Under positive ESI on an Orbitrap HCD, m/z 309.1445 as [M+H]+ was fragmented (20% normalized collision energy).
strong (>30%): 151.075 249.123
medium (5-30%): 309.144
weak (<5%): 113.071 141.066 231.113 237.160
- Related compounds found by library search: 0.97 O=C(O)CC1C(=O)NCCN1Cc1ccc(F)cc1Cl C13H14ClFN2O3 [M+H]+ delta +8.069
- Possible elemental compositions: C15H20N2O5 (0.0 ppm), C11H16F4N6 (-0.1 ppm), C13H22F2N2O2S (+0.7 ppm), C18H25ClS (+2.2 ppm), C12H21FN2O6 (-3.7 ppm); 15 CHNOPSFCl formulas within 5 ppm
- What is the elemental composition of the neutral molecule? C15H20N2O5
- Neutral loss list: C2H4O2 (acetic acid) to 249.123
- In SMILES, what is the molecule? COc1cc(CN2CCNC(=O)C2CC(=O)O)cc(OC)c1
